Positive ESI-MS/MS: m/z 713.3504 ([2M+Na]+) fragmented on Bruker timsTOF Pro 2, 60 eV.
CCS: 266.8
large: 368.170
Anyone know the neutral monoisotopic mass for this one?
345.1801
What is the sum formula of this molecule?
C17H23N5O3
Formula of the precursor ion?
C34H46N10NaO6+
Main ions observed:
368.170 C17H23N5NaO3+
